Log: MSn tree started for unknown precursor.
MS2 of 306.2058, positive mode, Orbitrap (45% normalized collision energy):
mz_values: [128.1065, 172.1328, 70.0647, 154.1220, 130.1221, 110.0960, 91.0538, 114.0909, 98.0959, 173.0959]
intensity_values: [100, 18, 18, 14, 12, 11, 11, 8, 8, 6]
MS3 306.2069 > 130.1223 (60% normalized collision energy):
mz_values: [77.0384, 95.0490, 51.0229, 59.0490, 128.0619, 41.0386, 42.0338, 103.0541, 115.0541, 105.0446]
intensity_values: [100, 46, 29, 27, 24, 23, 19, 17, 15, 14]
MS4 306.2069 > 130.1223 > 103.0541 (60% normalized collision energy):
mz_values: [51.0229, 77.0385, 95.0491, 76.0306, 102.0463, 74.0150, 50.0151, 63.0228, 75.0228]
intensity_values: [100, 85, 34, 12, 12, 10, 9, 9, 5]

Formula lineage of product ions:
C18H28NO3+ -(C11H12O2)-> C7H16NO+
{"adduct": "[M+H]+", "formula": "C18H27NO3", "smiles": "C=CCc1ccccc1OCC(O)CN1CC(C)OC(C)C1"}
